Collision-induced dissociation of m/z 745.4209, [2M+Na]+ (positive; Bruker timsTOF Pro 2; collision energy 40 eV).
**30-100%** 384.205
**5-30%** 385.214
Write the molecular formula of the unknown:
C20H28FN3O2
